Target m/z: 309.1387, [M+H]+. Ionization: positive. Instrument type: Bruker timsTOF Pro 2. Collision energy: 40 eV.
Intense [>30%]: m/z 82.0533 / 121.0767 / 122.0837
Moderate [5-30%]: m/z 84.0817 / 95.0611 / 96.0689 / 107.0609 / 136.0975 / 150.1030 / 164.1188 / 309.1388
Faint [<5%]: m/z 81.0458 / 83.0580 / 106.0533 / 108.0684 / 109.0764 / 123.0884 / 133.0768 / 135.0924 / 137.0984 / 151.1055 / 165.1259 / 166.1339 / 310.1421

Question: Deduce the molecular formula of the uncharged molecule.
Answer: C14H20N4O2S
Question: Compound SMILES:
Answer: CN(CC1CCc2nccn2C1)S(=O)(=O)CC1(C#N)CC1
Question: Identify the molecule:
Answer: 1-(1-cyanocyclopropyl)-N-({5H,6H,7H,8H-imidazo[1,2-a]pyridin-6-yl}methyl)-N-methylmethanesulfonamide
